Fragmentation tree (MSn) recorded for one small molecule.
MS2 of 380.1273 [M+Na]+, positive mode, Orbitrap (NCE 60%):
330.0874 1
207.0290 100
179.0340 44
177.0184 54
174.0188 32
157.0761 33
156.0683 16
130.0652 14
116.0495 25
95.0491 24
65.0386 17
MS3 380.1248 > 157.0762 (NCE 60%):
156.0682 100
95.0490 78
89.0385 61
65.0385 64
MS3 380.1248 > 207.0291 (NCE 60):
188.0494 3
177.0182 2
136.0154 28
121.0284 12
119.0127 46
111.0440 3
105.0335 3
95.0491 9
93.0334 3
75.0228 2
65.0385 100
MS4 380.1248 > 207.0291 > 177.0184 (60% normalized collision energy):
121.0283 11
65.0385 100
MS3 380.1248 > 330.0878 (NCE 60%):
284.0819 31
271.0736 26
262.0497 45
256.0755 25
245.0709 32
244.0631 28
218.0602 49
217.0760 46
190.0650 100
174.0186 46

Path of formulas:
C20H20FNNaO4+ -(C9H14FO2)-> C11H6NNaO2+ -(CH2O)-> C10H4NNaO+
C20H20FNNaO4+ -(CH6O2)-> C19H14FNNaO2+
Formula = C20H20FNO4
Smiles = COc1cccc2c1OCC1(C(=O)O)CN(Cc3cccc(F)c3)CC21
